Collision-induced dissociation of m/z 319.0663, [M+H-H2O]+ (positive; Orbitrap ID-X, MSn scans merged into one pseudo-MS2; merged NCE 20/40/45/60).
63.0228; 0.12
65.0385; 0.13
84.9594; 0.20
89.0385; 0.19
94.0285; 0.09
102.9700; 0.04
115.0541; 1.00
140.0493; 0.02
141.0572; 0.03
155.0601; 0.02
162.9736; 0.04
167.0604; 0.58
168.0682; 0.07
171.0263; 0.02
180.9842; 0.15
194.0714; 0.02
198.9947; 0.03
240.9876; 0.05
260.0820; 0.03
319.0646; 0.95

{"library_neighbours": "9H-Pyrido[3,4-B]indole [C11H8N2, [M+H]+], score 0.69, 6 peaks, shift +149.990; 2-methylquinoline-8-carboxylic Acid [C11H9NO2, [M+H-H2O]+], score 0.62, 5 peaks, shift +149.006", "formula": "C16H17ClN2O2S"}
